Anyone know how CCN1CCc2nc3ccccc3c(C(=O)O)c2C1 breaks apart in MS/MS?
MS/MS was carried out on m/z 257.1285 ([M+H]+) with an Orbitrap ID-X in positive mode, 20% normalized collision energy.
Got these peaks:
Peak m/z	Relative	Ion
58.0650	12.8	C3H8N+
156.0807	3.2	C11H10N+
170.0965	6.1	C12H12N+
200.0704	70.1	C12H10NO2+
213.1386	3.0	C14H17N2+
257.1281	100.0	C15H17N2O2+
